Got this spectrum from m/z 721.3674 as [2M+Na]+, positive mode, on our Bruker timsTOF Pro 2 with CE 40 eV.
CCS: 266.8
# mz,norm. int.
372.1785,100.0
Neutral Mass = 349.1889
Formula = C19H27NO5
Fragments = 372.1785 C19H27NNaO5+
Rdbe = 7
